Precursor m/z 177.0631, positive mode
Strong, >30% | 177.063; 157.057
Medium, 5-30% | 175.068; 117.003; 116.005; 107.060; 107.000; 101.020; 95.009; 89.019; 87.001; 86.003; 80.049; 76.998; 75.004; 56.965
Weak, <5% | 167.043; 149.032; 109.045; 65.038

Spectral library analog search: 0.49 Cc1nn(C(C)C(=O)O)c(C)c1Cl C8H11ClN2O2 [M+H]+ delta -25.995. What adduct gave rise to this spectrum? [M+Na]+. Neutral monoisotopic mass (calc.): 154.0742. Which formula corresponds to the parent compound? C7H10N2O2. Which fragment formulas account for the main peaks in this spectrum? 149.032 C5H6N2NaO2+; 107.060 C6H7N2+; 107.000 C5HNO2+; 80.049 C5H6N+. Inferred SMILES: CCc1cc(C(=O)O)nn1C. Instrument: Orbitrap ID-X. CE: NCE 20/45/60 merged.
